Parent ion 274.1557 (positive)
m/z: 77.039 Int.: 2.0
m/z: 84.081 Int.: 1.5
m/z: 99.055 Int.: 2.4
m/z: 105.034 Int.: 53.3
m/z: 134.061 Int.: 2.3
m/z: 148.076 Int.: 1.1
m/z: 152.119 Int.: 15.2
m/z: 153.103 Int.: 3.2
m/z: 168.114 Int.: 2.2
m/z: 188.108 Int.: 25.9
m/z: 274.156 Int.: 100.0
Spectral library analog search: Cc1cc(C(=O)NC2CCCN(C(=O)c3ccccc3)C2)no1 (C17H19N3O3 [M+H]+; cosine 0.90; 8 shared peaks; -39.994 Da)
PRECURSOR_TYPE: [M+H]+
Neutral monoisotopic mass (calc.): 273.1477
Which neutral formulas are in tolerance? C15H19N3O2 (+2.6 ppm), C13H24NO3P (-3.5 ppm), C14H24ClNO2 (-4.1 ppm), C8H16FN9O (+8.2 ppm); 13 CHNOPSFCl formulas within 10 ppm
Which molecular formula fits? C15H19N3O2
Indicative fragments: 105.034 = benzoyl, 77.039 = phenyl
Contained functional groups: amide, urea, benzene ring, piperidine
Can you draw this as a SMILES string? O=C(c1ccccc1)N1CCCC(N2CCNC2=O)C1
Compound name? 1-(1-benzoylpiperidin-3-yl)imidazolidin-2-one
Which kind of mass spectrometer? Bruker timsTOF Pro 2
Energy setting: 20 eV
CCS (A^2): 158.8
